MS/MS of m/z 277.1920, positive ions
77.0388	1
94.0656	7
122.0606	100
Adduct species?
[M+H]+
Uncharged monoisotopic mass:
276.1838
Formulas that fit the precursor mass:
C9H24N8S (+0.9 ppm), C14H29O3P (-2.6 ppm), C15H29ClO2 (-3.2 ppm), C16H24N2O2 (+3.4 ppm), C9H21FN8O (+9.0 ppm); 9 CHNOPSFCl formulas within 10 ppm
Neutral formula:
C16H24N2O2
Best-matching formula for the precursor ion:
C16H25N2O2+
Structure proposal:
Cc1ccc(C(=O)N2CCC(C3CCCO3)CC2)n1C
MS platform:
Bruker timsTOF Pro 2
Energy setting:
40 eV
Collision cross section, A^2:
167.7
